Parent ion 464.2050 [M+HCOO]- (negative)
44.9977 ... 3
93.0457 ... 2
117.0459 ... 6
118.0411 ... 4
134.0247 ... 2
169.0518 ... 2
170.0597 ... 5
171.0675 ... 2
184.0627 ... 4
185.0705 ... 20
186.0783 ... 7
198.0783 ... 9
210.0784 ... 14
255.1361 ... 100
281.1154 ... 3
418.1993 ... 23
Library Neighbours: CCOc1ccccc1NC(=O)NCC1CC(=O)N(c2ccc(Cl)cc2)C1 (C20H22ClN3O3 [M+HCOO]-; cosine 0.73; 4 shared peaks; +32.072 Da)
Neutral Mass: 419.2070
Candidate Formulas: C22H25N7O2 (-0.4 ppm), C20H34ClNO6 (-1.6 ppm), C16H30ClF4N5O (-1.7 ppm), C27H27F2NO (+1.7 ppm), C17H25F4N7O (+2.7 ppm); 57 CHNOPSFCl formulas within 5 ppm
Formula: C22H25N7O2
Neutral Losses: CH2O2 (formic acid from the adduct) to 418.1993
Rdbe: 14
Groups: urea; benzene ring; pyridine; piperazine
Smiles: CCOc1ccccc1NC(=O)N1CCN(c2ccc(Nc3cccnc3)nn2)CC1
Instrument: Orbitrap ID-X, MSn scans merged into one pseudo-MS2
Collision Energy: stepped or merged NCE 15/20/40/60
